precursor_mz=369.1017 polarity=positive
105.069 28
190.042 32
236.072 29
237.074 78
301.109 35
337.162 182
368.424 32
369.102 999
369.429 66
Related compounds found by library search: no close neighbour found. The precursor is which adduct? [M+Na]+. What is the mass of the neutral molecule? 346.1129. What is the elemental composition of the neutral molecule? C18H16F2N2O3. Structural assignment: c1cc(F)c(C(=O)Nc2ccc(OC)c(N3CCCC3=O)c2)c(F)c1. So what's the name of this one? 2,6-difluoro-N-[4-methoxy-3-(2-oxopyrrolidin-1-yl)phenyl]benzamide. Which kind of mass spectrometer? Orbitrap ID-X. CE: NCE 20/45/60 merged.
